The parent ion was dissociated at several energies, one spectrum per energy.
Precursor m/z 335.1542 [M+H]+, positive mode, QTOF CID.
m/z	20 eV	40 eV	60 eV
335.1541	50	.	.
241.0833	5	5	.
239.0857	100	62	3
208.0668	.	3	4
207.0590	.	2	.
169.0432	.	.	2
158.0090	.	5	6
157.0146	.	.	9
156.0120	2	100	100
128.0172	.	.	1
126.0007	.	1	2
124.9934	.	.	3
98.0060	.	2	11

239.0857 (C11H15N2O2S+) dominates at low energy and 156.0120 (C6H6NO2S+) at high energy.
Fragments	239.0857 C11H15N2O2S+, 156.0120 C6H6NO2S+, 98.0060 C4H4NS+
Formula	C16H22N4O2S
Smiles	Cc1cc(C)nn1CC1CCCN1C(=O)c1csc(COC)n1
